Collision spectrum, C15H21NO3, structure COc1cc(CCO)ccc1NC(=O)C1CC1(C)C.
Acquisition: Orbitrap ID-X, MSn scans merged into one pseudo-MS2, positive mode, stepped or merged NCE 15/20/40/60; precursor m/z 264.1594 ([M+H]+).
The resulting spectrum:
97.0647 100
150.0914 32
41.0385 14
264.1597 14
106.0650 13
69.0697 12
135.0678 8
168.1020 8
122.0599 8
91.0542 5
118.0650 4
43.0178 4
